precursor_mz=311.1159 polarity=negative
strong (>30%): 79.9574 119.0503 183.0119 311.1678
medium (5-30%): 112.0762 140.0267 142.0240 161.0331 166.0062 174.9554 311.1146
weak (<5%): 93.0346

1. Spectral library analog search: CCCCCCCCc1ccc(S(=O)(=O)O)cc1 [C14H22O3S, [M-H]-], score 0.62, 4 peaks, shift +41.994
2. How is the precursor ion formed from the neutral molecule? [M-H]-
3. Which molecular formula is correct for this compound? C15H21ClN2O3
4. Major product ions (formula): 166.0062 C8H5ClNO-, 140.0267 C7H7ClN-, 112.0762 C6H10NO-, 93.0346 C6H5O-
5. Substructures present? alcohol; methoxy; urea; benzene ring; piperidine; aryl chloride
6. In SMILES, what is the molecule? COCC1(O)CCN(C(=O)Nc2ccc(Cl)cc2C)CC1
7. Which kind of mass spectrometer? Orbitrap ID-X, MSn scans merged into one pseudo-MS2
8. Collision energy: NCE 20/40/45/60 merged
